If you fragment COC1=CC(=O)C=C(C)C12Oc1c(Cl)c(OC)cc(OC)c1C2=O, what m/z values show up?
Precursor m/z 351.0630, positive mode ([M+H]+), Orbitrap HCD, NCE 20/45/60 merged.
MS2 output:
abundant: m/z 351.0631,321.0166
less abundant: m/z 336.0400,293.0218,291.0425,277.9983,265.0266
low abundance: m/z 307.0375
